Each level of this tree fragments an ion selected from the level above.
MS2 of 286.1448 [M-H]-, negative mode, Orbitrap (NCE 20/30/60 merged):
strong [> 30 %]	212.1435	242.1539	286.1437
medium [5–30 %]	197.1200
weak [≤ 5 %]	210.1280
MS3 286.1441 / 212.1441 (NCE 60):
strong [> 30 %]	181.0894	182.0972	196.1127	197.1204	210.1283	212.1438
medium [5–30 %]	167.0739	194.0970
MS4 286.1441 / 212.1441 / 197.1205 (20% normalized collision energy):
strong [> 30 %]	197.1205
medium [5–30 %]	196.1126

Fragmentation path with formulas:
C17H20NO3-, minus C2H2O3 gives C15H18N-, minus CH3 gives C14H15N-
Formula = C17H21NO3
Name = etodolac
Smiles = CCc1cccc2c3c([nH]c12)C(CC)(CC(=O)O)OCC3
